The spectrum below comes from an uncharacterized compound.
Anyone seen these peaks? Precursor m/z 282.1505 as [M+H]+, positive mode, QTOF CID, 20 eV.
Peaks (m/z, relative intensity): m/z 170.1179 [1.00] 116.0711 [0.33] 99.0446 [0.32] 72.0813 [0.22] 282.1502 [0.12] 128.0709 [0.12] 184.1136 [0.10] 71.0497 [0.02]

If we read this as [M+H]+, the neutral should be 282.1505 - 1.0073 = 281.1432 Da.
Accurate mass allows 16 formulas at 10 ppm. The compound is C15H20FNO3 (+1.8 ppm, 6 rings plus double bonds).
Diagnostic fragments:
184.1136 C10H15FNO+, loss of C5H6O2
170.1179 C9H16NO2+, loss of C6H5FO
128.0709 C6H10NO2+, loss of C9H11FO
116.0711 C5H10NO2+, loss of C10H11FO
99.0446 C5H7O2+, loss of C10H14FNO
72.0813 C4H10N+, loss of C11H11FO3
Which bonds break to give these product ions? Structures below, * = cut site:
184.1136 *NCC(CC)Oc1ccccc1F
170.1179 *C(CC)CNC(=O)C1CCOC1
128.0709 *CNC(=O)C1CCOC1
116.0711 *NC(=O)C1CCOC1
These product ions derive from CCC(CNC(=O)C1CCOC1)Oc1ccccc1F, molecular formula C15H20FNO3.
